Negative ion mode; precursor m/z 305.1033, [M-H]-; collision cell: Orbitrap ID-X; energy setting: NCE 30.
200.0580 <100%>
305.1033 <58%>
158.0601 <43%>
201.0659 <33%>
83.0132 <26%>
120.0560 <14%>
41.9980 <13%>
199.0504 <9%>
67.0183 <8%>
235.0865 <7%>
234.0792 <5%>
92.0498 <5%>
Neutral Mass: 306.1117
Candidate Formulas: C8H20ClFN4O5 (-0.2 ppm), C17H14N4O2 (-3.6 ppm), C8H21F2N4O2PS (+4.9 ppm); 24 CHNOPSFCl formulas within 5 ppm
Formula: C17H14N4O2
Precursor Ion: C17H13N4O2-
Groups: amide; benzene ring; pyridine
Smiles: Cc1onc(-c2ccccc2)c1C(=O)NN=Cc1ccncc1
